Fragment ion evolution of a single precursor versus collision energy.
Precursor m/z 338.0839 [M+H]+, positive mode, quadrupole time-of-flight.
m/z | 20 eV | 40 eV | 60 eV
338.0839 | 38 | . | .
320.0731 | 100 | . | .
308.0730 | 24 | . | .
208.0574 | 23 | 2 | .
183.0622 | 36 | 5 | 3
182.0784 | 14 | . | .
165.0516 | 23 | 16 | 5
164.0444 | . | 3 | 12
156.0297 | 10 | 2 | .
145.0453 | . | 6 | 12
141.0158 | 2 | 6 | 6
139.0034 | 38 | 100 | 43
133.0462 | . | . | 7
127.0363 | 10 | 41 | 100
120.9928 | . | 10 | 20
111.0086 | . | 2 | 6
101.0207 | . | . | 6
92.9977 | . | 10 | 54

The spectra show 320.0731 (C16H12F2NO4+) as the strongest signal at low energy, with 127.0363 (C7H5F2+) taking its place at high energy.
- Fragment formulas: 320.0731 C16H12F2NO4+; 308.0730 C15H12F2NO4+; 208.0574 C11H8F2NO+; 183.0622 C10H9F2O+; 182.0784 C10H10F2N+; 165.0516 C10H7F2+; 164.0444 C10H6F2+; 156.0297 C6H6NO4+
- Composition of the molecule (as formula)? C16H13F2NO5
- Elucidated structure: O=C(O)c1coc(C(=O)NC2CCOC2c2ccc(F)c(F)c2)c1
- Title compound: 5-{[2-(3,4-difluorophenyl)oxolan-3-yl]carbamoyl}furan-3-carboxylic acid
